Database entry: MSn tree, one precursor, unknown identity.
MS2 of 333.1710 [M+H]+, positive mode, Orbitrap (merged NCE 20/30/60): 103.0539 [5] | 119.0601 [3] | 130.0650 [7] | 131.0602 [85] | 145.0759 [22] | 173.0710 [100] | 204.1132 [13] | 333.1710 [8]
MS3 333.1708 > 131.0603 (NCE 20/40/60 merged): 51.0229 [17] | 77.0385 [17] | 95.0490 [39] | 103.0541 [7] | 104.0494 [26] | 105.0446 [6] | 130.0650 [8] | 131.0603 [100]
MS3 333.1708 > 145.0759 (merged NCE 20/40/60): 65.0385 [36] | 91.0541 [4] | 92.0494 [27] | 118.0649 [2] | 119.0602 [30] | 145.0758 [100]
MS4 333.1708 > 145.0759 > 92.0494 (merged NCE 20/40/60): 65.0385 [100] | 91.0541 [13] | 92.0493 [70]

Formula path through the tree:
C20H21N4O+ -(C12H14N2O)-> C8H7N2+
C20H21N4O+ -(C11H12N2O)-> C9H9N2+ -(C3H3N)-> C6H6N+
{"formula": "C20H20N4O", "name": "N-[1-(3-cyanophenyl)ethyl]-3-(1H-indazol-3-yl)-N-methylpropanamide", "smiles": "c1cccc2n[nH]c(CCC(=O)N(C)C(C)c3cccc(C#N)c3)c12"}
